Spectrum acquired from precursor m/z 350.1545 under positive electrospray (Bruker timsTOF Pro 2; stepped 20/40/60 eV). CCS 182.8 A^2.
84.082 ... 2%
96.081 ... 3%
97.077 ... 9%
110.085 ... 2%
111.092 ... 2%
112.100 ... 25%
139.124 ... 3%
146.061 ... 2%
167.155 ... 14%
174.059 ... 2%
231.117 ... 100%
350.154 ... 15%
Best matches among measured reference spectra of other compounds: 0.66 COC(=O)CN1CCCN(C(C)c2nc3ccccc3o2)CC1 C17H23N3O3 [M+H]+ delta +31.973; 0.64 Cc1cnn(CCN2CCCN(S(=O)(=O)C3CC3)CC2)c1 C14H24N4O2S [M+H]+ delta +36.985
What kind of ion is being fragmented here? [M+H]+
Which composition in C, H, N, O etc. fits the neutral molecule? C17H23N3O3S
Main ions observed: 231.117 C10H19N2O2S+; 167.155 C10H19N2+; 112.100 C6H12N2+; 97.077 C5H9N2+; 96.081 C6H10N+
Anyone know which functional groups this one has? sulfone, tertiary amine, benzene ring, piperazine
Molecular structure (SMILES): CC(c1nc2ccccc2o1)N1CCN(C2CCS(=O)(=O)C2)CC1
